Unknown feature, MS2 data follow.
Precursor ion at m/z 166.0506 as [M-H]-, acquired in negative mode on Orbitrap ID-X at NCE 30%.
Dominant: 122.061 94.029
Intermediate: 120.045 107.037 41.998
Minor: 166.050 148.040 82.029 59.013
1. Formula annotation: C8H9NO3
2. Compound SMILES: C(CC(=O)O)c1ccc(=O)[nH]c1
